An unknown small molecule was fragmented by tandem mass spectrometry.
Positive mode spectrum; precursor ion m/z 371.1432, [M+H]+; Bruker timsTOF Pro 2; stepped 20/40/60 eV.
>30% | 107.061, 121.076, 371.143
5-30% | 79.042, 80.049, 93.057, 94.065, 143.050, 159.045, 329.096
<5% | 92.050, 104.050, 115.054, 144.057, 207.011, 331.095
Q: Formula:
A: C20H22N2O3S
Q: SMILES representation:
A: CC(C)Oc1ccc(S(=O)(=O)N(C)Cc2cccnc2)c2ccccc12
Q: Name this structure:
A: N-methyl-4-(propan-2-yloxy)-N-[(pyridin-3-yl)methyl]naphthalene-1-sulfonamide
